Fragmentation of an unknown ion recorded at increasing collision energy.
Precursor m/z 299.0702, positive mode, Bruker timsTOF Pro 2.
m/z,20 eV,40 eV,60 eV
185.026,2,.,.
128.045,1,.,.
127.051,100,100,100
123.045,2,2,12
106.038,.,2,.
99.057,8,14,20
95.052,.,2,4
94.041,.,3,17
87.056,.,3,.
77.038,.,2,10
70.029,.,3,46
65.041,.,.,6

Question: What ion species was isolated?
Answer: [M+H]+
Question: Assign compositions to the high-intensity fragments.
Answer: 127.051 C5H7N2O2+, 99.057 C4H7N2O+, 94.041 C6H6O+, 70.029 C3H4NO+
Question: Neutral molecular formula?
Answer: C12H14N2O5S
Question: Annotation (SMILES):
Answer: CS(=O)(=O)c1cccc(OCC(=O)N2CCNC2=O)c1
